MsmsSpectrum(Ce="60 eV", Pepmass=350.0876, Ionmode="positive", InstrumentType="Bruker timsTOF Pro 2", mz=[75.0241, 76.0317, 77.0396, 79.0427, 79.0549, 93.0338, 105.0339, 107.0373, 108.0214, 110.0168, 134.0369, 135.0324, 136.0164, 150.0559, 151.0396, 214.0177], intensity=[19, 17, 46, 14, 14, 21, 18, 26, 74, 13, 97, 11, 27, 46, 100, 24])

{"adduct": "[M+H]+", "formula": "C14H17F2NO5S", "groups": "carboxylic acid; methoxy; sulfonamide; benzene ring", "smiles": "COc1cc(S(=O)(=O)NCC2C(C)(C)C2(F)F)ccc1C(=O)O", "name": "4-{[(2,2-difluoro-3,3-dimethylcyclopropyl)methyl]sulfamoyl}-2-methoxybenzoic acid"}
